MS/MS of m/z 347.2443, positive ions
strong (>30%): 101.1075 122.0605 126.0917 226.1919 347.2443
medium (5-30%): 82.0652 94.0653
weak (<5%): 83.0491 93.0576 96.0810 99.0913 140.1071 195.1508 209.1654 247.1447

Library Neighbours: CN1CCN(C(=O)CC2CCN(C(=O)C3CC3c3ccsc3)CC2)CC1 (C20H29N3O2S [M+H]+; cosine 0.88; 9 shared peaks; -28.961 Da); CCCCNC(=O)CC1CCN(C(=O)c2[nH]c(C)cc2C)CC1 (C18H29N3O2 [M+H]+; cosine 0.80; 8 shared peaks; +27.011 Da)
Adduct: [M+H]+
Neutral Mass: 346.2369
Candidate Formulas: C19H30N4O2 (+0.4 ppm), C19H38OS2 (+1.8 ppm), C14H30F4N4O (+4.2 ppm), C18H35ClN2O2 (-4.9 ppm); 15 CHNOPSFCl formulas within 10 ppm
Formula: C19H30N4O2
Smiles: Cc1ccc(O)c(CN2CCC(CC(=O)N3CCN(C)CC3)CC2)n1
Instrument: Bruker timsTOF Pro 2
Collision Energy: 20/40/60 eV combined
Ccs: 190.8
